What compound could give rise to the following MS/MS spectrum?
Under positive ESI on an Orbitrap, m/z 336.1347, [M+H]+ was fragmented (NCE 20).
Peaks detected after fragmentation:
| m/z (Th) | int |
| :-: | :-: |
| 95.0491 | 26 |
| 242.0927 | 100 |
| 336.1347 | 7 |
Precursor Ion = C19H18N3O3+
Fragments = 242.0927 C13H12N3O2+; 95.0491 C6H7O+
Formula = C19H17N3O3
Rdbe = 13
Smiles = c1(C)ccc(CNc2ncnc3ccc(-c4ccc(CO)o4)cc23)o1
